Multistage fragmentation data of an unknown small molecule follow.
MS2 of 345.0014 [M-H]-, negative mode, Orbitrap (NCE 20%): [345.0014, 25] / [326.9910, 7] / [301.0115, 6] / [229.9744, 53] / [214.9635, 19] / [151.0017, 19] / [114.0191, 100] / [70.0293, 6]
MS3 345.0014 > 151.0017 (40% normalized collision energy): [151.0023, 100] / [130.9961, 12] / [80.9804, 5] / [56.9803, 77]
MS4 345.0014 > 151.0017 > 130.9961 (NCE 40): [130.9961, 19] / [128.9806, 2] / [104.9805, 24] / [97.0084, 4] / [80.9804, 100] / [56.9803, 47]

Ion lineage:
C12H10FN2O5S2- -(C4H6N2O5S)-> C8H4FS- -(FH)-> C8H3S-
Q: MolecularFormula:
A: C12H11FN2O5S2
Q: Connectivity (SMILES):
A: NC(=O)CC(NS(=O)(=O)c1cc2cc(F)ccc2s1)C(=O)O
